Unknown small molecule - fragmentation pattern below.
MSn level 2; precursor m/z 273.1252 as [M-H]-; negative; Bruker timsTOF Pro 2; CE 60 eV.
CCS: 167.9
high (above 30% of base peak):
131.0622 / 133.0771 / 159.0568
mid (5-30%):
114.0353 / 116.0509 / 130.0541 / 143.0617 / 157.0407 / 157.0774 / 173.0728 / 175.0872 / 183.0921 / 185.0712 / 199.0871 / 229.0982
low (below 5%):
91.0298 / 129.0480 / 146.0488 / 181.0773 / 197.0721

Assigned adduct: [M-H]-. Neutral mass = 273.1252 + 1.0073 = 274.1325 Da.
Accurate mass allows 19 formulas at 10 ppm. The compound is C15H18N2O3 (+2.7 ppm, 8 rings plus double bonds).
Going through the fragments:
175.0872 C10H11N2O-, loss of C5H6O2
173.0728 C10H9N2O-, loss of C5H8O2
159.0568 C9H7N2O-, loss of C6H10O2
157.0774 C10H9N2-, loss of C5H8O3
157.0407 C9H5N2O-, loss of C6H12O2
143.0617 C9H7N2-, loss of C6H10O3
133.0771 C8H9N2-, loss of C7H8O3
131.0622 C8H7N2-, loss of C7H10O3
130.0541 C8H6N2-, loss of C7H11O3
Fragment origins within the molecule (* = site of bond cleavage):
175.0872 *Nc1cccc2c1CCN2C(C)=O
173.0728 *Nc1cccc2c1CCN2C(C)=O
133.0771 *Nc1cccc2c1CCN2*
131.0622 *Nc1cccc2c1CCN2*
Conclusion: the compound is CC(=O)N1CCc2c(NC(=O)C3CCOC3)cccc21, formula C15H18N2O3.
